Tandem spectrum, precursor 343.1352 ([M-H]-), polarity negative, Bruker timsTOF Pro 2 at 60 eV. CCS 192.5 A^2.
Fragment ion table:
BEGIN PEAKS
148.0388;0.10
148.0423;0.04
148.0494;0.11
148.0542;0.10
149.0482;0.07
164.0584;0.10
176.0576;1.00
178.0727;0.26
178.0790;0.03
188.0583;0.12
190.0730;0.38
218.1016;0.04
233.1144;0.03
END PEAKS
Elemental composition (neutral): C16H20N6OS. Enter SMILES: Cn1ncc2c(=O)[nH]c(N3CCN(CCc4cccs4)CC3)nc21. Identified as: 1-methyl-6-{4-[2-(thiophen-2-yl)ethyl]piperazin-1-yl}-1H,4H,5H-pyrazolo[3,4-d]pyrimidin-4-one.
